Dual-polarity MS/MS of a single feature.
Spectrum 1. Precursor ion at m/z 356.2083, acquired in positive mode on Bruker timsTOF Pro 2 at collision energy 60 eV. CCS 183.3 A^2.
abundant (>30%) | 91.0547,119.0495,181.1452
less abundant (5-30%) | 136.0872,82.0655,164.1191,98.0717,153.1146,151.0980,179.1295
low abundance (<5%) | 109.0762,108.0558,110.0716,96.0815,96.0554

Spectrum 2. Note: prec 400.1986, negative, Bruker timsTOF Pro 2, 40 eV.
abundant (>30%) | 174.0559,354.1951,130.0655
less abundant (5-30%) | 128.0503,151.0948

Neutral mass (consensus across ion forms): 355.2010 from 356.2083 as [M+H]+; 355.2004 from 400.1986 as [M+HCOO]-
{"formula": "C19H25N5O2", "fragments": "from the [M+HCOO]- precursor, 354.1951 C19H24N5O2-; 174.0559 C10H8NO2-; 130.0655 C9H8N-; 128.0503 C9H6N-", "smiles": "CCn1cnnc1C1CCN(C(=O)CNC(=O)c2ccccc2C)CC1", "name": "N-{2-[4-(4-ethyl-4H-1,2,4-triazol-3-yl)piperidin-1-yl]-2-oxoethyl}-2-methylbenzamide"}
